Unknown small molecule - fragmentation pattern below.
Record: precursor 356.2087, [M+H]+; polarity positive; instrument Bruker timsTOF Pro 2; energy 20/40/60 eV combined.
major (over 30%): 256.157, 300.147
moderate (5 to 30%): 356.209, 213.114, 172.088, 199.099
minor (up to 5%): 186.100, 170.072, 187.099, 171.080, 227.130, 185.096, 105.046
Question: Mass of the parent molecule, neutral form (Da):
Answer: 355.2008
Question: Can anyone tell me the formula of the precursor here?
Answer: C19H26N5O2+
Question: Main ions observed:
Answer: 300.147 C15H18N5O2+; 256.157 C14H18N5+; 213.114 C12H13N4+
Question: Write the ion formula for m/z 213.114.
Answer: C12H13N4+
Question: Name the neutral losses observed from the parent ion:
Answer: C4H8 (butene) to 300.147, C5H8O2 (C5H8O2 (Boc group as isobutene + CO2)) to 256.157
Question: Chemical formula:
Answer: C19H25N5O2
Question: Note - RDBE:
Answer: 10
Question: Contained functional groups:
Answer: aniline nitrogen; carbamate; pyridine; piperazine; pyrimidine
Question: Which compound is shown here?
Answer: tert-butyl 4-[6-methyl-2-(pyridin-4-yl)pyrimidin-4-yl]piperazine-1-carboxylate
Question: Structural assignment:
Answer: Cc1cc(N2CCN(C(=O)OC(C)(C)C)CC2)nc(-c2ccncc2)n1
